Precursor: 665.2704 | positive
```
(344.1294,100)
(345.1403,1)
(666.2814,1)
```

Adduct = [2M+Na]+
Formula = C17H23NO3S
Fragments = 344.1294 C17H23NNaO3S+
Instrument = Bruker timsTOF Pro 2
Collision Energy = 20 eV
Ccs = 268.8
